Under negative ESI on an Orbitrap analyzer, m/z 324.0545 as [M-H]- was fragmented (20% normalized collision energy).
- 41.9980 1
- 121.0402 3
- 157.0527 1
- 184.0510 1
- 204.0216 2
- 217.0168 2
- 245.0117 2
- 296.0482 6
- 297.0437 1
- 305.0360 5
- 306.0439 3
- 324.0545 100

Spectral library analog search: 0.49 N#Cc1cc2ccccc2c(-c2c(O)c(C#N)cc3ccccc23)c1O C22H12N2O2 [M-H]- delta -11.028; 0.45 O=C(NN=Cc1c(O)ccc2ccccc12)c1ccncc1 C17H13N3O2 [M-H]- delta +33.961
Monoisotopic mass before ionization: 325.0618
What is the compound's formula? C17H12ClN3O2
Which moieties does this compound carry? amide, benzene ring, pyridine, furan, aryl chloride
Please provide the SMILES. O=C(NN=Cc1ccc(-c2ccc(Cl)cc2)o1)c1cccnc1
